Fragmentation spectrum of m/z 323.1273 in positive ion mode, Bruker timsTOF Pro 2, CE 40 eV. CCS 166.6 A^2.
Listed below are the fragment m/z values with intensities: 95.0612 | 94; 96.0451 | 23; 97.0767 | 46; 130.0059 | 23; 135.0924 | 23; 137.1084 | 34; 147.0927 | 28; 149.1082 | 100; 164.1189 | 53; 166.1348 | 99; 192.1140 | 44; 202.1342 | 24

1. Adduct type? [M+H]+
2. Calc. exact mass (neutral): 322.1197
3. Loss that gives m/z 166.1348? C6H4ClNO2
4. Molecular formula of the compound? C15H19ClN4O2
5. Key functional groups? amide; piperidine; pyrazole; aryl chloride
6. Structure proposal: Cc1cc(C2CCCN(C(=O)Cc3c(C)noc3Cl)C2)[nH]n1
7. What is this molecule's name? 2-(5-chloro-3-methyl-1,2-oxazol-4-yl)-1-[3-(3-methyl-1H-pyrazol-5-yl)piperidin-1-yl]ethan-1-one
